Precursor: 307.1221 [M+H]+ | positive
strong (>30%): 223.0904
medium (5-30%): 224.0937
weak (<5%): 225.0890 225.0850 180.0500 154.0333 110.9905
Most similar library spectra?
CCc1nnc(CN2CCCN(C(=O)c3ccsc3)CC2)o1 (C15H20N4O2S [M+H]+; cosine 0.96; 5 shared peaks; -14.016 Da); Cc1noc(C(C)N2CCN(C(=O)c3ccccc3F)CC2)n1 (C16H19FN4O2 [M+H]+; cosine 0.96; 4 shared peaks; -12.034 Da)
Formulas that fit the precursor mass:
C14H18N4O2S (-0.7 ppm), C11H22ClF3N2S (+1.3 ppm), C8H21Cl2FN6O (+3.4 ppm), C11H20Cl2N6 (+7.1 ppm); 43 CHNOPSFCl formulas within 10 ppm
Write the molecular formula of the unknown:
C14H18N4O2S
Label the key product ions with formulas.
223.0904 C11H15N2OS+
Compute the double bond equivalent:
8
Which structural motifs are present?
amide; tertiary amine; piperazine; thiophene
Inferred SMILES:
n1nc(C(C)N2CCN(C(=O)c3ccsc3)CC2)oc1C
Molecule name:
1-[1-(5-methyl-1,3,4-oxadiazol-2-yl)ethyl]-4-(thiophene-3-carbonyl)piperazine
MS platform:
Bruker timsTOF Pro 2
Which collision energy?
20 eV
CCS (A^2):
172.1
